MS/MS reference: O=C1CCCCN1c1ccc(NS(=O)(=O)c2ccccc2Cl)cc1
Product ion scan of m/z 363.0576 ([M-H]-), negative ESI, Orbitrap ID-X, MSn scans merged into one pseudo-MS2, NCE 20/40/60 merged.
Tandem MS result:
41.9984 3 CNO-
83.0502 5 C5H7O-
104.0380 3 C6H4N2-
105.0458 13 C6H5N2-
106.0537 4 C6H6N2-
133.0408 4 C7H5N2O-
174.9624 3 C6H4ClO2S-
180.0691 42
181.0769 5
187.0875 3 C11H11N2O-
188.0952 13 C11H12N2O-
189.1031 43 C11H13N2O-
244.0307 4 C12H8N2O2S-
263.1186 3
299.0954 4
363.0575 100 C17H16ClN2O3S-
